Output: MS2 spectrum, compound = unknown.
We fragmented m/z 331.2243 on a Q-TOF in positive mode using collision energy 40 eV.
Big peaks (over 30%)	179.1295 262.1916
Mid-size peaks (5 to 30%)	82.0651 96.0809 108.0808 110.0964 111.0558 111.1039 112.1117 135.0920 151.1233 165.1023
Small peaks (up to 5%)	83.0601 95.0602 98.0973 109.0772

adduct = [M+H]+
formula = C17H26N6O
smiles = Cn1nccc1C1OCCC1CN1CCC(Cn2ccnn2)CC1
